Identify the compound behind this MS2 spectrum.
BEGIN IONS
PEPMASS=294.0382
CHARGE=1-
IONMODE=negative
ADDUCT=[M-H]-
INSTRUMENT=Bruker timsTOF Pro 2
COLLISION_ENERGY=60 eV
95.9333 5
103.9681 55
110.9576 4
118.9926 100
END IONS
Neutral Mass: 295.0449
Precursor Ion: C12H12N3O2S2-
Formula: C12H13N3O2S2
Rdbe: 8
Groups: sulfonamide; benzene ring
Smiles: CS(=O)(=O)Nc1nnc(C2(c3ccccc3)CC2)s1
